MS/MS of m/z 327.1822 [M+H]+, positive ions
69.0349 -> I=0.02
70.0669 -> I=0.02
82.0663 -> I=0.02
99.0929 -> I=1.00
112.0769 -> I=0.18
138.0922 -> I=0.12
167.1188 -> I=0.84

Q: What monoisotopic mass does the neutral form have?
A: 326.1743
Q: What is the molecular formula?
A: C18H22N4O2
Q: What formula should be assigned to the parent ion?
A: C18H23N4O2+
Q: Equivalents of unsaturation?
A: 10
Q: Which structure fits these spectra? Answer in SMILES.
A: N#Cc1ccc(NC(=O)CCN2CCN(C(=O)C3CC3)CC2)cc1
Q: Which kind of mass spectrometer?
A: Bruker timsTOF Pro 2
Q: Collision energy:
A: 40 eV
Q: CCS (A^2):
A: 193.1
